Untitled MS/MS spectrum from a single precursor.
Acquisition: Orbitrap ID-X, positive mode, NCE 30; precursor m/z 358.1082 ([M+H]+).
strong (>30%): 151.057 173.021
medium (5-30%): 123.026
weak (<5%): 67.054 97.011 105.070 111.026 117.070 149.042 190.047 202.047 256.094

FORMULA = C17H18F3NO2S
SMILES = O=C(NCCC(CCO)c1ccsc1)c1cccc(C(F)(F)F)c1
